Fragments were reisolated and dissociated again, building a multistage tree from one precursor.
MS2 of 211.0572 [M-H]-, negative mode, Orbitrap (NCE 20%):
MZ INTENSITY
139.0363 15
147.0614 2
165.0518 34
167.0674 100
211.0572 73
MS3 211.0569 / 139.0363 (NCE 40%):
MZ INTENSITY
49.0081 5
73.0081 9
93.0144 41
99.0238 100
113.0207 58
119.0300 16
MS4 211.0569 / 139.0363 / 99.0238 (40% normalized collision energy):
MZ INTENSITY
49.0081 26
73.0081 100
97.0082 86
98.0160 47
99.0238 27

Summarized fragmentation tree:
C11H9F2O2-, minus C3H4O2 gives C8H5F2-, minus F2H2 gives C8H3-
Question: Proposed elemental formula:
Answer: C11H10F2O2
Question: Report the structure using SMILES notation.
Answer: CC1(c2ccc(F)c(F)c2)CC1C(=O)O
